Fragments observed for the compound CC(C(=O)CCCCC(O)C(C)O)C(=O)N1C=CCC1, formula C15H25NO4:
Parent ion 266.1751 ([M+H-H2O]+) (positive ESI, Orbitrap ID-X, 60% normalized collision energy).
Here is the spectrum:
- Tall, > 30 %: 67.054 [C5H7+],70.065 [C4H8N+],95.085 [C7H11+],96.044 [C5H6NO+]
- Medium, 5–30 %: 43.018 [C2H3O+],55.054 [C4H7+],68.049 [C4H6N+],79.054 [C6H7+],81.070 [C6H9+],93.070 [C7H9+]
- Short, ≤ 5 %: 55.018 [C3H3O+],69.070 [C5H9+]
